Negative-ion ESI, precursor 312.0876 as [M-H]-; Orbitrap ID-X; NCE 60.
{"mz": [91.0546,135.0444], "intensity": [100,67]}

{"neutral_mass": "313.0950", "candidate_formulas": "C17H15NO5 (-0.5 ppm), C14H16FNO6 (-4.1 ppm), C10H17F6NOS (+4.4 ppm); 26 CHNOPSFCl formulas within 5 ppm", "formula": "C17H15NO5", "name": "[(2H-1,3-benzodioxol-5-yl)carbamoyl]methyl 2-methylbenzoate", "smiles": "Cc1ccccc1C(=O)OCC(=O)Nc1ccc2c(c1)OCO2"}
